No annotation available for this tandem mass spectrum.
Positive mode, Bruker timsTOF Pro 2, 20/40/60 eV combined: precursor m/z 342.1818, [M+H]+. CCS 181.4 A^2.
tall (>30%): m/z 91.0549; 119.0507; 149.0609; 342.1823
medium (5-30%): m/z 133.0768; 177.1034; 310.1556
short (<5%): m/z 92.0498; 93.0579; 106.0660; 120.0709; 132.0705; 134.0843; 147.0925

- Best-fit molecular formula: C19H23N3O3
- Which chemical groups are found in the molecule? amide, methoxy, aniline nitrogen, benzene ring, pyridine, morpholine
- Structure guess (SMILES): COCc1ccccc1C(=O)NCc1cccc(N2CCOCC2)n1
